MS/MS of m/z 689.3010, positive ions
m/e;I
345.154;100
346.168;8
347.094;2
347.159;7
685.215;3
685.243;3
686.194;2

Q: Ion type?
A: [2M+H]+
Q: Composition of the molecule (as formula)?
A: C17H20N4O4
Q: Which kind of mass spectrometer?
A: Bruker timsTOF Pro 2
Q: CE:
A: 20 eV
Q: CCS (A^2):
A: 242.8
